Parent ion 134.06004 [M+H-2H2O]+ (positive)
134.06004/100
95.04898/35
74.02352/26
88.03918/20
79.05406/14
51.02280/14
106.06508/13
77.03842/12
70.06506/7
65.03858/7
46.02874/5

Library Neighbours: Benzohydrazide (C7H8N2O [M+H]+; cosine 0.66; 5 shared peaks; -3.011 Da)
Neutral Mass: 169.0739
Formula: C8H11NO3
Rdbe: 4
Class: Organoheterocyclic compounds > Pyridines and derivatives > Pyridoxines
Np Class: Alkaloids; Nicotinic acid alkaloids
Smiles: Cc1ncc(CO)c(CO)c1O
Name: pyridoxine
Reported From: Homo sapiens, Escherichia coli
Instrument: Orbitrap ID-X
Collision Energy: NCE 20/30/60 merged
